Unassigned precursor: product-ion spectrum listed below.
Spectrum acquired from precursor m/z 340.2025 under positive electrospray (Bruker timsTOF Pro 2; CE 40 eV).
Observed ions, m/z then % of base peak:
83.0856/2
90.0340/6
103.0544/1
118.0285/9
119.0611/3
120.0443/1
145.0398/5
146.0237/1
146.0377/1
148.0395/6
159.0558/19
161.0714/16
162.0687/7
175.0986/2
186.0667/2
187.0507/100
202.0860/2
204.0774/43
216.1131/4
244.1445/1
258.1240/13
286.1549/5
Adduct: [M+H]+
Formula: C20H25N3O2
Smiles: Cc1nnc(-c2cccc(C(=O)N(CC3CC3)C3CCCCC3)c2)o1
